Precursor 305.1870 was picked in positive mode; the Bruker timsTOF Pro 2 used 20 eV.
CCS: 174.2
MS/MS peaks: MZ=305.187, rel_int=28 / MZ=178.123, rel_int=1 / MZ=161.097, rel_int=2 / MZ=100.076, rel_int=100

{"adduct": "[M+H]+", "formula": "C17H24N2O3", "fragments": "100.076 C5H10NO+", "groups": "amide, methoxy, tertiary amine, benzene ring, morpholine", "smiles": "C(=O)(NCC1(c2cccc(OC)c2)CC1)C1COCCN1C"}
